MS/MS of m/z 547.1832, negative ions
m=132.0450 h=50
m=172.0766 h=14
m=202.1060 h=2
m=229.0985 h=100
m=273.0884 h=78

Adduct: [2M-H]-
Neutral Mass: 274.0954
Formula: C14H14N2O4
Smiles: Cc1ccc2oc(C(=O)N3CCCC3C(=O)O)cc2n1
Instrument: Bruker timsTOF Pro 2
Collision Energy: 40 eV
Ccs: 278.2
